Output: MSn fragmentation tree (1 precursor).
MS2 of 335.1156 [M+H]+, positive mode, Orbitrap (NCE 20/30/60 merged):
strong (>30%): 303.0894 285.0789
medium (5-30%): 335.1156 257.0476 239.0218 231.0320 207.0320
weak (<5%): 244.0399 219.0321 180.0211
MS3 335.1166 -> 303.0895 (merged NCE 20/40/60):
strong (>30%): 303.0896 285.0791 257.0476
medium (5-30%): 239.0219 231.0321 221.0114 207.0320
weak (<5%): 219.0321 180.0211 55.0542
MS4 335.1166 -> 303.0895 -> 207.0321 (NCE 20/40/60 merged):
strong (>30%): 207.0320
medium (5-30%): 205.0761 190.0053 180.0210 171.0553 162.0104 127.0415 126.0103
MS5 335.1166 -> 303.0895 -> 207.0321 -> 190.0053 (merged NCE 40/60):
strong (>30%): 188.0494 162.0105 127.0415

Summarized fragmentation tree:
C17H20ClN2O3+ -(CH4O)-> C16H16ClN2O2+ -(C6H8O)-> C10H8ClN2O+ -(H3N)-> C10H5ClNO+
Molecular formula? C17H19ClN2O3
Class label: Organoheterocyclic compounds > Quinolines and derivatives > Quinolones and derivatives
Substance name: METHYL 8-CHLORO-4-(CYCLOHEXYLAMINO)-2-OXO-1,2-DIHYDROQUINOLINE-3-CARBOXYLATE
Suggested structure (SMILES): c1(Cl)cccc2c(NC3CCCCC3)c(C(=O)OC)c(=O)[nH]c12
